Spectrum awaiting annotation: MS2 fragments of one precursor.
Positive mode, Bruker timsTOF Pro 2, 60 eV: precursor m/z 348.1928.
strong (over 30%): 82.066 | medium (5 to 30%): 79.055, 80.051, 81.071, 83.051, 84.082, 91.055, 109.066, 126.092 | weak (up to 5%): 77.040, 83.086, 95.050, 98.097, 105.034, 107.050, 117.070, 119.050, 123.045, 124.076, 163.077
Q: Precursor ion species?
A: [M+H]+
Q: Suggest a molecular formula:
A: C18H25N3O4
Q: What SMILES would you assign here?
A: NC(=O)CC1CCN(C(=O)NCCc2ccc3c(c2)OCCO3)CC1
